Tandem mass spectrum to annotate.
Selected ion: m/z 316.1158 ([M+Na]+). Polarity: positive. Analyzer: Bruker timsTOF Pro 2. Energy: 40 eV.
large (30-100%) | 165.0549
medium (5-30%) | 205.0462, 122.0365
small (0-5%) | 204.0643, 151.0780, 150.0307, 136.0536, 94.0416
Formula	C15H19NO5
Smiles	COc1ccc(C(=O)NC2(C(=O)O)CCCC2)c(OC)c1
